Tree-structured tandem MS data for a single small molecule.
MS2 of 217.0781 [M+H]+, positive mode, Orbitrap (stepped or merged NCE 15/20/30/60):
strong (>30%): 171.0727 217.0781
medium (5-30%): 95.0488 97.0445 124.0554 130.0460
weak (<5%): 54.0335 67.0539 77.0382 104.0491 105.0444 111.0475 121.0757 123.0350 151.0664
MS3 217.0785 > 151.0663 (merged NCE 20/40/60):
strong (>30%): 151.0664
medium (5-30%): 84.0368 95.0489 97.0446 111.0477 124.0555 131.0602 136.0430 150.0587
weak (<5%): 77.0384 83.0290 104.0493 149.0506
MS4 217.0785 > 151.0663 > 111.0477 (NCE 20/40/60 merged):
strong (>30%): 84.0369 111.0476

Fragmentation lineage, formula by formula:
C9H11F2N2O2+ -(CH3FO2)-> C8H8FN2+ -(C2H2N)-> C6H6FN+
formula: C9H10F2N2O2
smiles: c12c(C(F)F)nn(CC(=O)O)c1CCC2
